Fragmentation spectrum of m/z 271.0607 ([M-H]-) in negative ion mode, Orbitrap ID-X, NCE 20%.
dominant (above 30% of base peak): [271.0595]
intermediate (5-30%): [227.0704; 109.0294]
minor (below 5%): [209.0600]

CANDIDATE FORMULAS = C15H12O5 (-1.8 ppm), C8H15ClF2N4S (+2.1 ppm), C16H13FOS (+3.2 ppm); 18 CHNOPSFCl formulas within 5 ppm
FORMULA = C15H12O5
FRAGMENTS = 227.0704 C14H11O3-, 109.0294 C6H5O2-
CLASS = Organoheterocyclic compounds > Benzofurans > Benzofuranones
GROUPS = lactone, phenol, benzene ring
SMILES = Cc1cc(O)c2c(c1)C(=O)OC2c1c(O)cccc1O
